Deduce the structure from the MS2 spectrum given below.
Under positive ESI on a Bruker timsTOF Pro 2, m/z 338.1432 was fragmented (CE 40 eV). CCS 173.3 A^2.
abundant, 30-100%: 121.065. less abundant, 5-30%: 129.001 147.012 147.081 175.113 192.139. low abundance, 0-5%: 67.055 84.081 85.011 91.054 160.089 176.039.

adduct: [M+H]+
formula: C17H23NO4S
smiles: COc1ccc(CC2CCCN2C(=O)C2CCS(=O)(=O)C2)cc1
